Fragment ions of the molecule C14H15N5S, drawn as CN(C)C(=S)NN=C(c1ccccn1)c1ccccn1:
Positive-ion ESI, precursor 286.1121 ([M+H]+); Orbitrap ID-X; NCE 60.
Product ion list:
strong (>30%): 79.041
medium (5-30%): 105.045 95.036 55.042 54.034
weak (<5%): 183.079 182.072 88.021 82.029 68.026 52.031
